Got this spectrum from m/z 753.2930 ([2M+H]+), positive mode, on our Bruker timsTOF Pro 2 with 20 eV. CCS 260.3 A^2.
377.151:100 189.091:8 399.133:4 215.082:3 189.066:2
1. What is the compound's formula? C22H20N2O4
2. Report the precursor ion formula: C44H41N4O8+
3. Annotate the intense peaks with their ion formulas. 377.151 C22H21N2O4+; 215.082 C12H11N2O2+; 189.091 C12H13O2+
4. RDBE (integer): 14
5. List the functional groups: amide; benzene ring; pyridine; furan
6. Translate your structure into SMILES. CCOc1cccc2cc(C(C)NC(=O)c3c[nH]c(=O)c4ccccc34)oc12
